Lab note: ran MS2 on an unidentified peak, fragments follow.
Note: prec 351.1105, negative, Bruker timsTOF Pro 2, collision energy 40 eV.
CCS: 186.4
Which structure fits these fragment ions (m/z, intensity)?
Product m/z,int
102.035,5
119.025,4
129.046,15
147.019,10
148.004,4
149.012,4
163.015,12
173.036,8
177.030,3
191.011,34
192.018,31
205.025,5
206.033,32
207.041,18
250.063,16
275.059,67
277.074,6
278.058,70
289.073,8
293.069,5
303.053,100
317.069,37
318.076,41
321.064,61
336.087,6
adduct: [M-H]-
formula: C18H16N4O4
smiles: COc1cc(NC(=O)c2cnc3ccccc3n2)c(C(N)=O)cc1OC
